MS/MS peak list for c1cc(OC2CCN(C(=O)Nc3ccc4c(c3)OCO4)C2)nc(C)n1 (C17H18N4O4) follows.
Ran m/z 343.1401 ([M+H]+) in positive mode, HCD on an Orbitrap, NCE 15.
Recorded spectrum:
strong: 70.065 [C4H8N+], 233.092 [C12H13N2O3+]
medium: 111.055 [C5H7N2O+], 343.140 [C17H19N4O4+]
weak: 206.092 [C10H12N3O2+]
